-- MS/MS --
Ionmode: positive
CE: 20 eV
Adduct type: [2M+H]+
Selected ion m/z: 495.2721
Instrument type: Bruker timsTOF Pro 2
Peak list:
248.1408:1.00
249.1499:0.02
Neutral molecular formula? C13H17N3O2
Which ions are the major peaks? 248.1408 C13H18N3O2+
